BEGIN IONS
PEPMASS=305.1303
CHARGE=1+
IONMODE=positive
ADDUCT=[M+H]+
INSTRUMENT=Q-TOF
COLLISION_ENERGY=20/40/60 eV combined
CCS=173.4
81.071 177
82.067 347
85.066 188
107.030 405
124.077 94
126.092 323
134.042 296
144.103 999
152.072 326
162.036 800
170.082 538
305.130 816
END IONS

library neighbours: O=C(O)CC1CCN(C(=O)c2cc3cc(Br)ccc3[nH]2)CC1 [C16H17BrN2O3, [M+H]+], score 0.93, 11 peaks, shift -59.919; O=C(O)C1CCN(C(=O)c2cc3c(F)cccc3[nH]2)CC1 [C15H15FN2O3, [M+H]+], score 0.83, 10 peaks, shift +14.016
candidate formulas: C16H17FN2O3 (+2.3 ppm), C14H22FO4P (-3.1 ppm), C12H16N8S (+3.8 ppm); 43 CHNOPSFCl formulas within 10 ppm
formula: C16H17FN2O3
fragments: 170.082 C8H12NO3+; 162.036 C9H5FNO+; 144.103 C7H14NO2+; 126.092 C7H12NO+; 82.067 C5H8N+
rdbe: 9
smiles: O=C(O)CC1CCN(C(=O)c2cc3c(F)cccc3[nH]2)CC1
